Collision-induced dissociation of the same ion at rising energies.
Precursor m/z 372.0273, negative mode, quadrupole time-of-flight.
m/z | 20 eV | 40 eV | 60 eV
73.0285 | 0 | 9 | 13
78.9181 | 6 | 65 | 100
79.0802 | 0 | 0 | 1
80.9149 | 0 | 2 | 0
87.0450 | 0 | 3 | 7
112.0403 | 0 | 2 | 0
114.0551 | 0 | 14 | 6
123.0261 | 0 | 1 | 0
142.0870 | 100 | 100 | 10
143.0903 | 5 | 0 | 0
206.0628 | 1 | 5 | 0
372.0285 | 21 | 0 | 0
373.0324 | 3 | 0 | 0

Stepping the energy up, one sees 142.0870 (C7H12NO2-) lose its lead to 78.9181 (Br-).
Selected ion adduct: [M-H]-. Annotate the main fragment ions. 142.0870 C7H12NO2-, 114.0551 C5H8NO2-, 78.9181 Br-, 73.0285 C3H5O2-. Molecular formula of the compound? C15H20BrNO3S. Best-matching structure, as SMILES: CC(CN(C(=O)CCCc1ccc(Br)s1)C1CC1)C(=O)O.
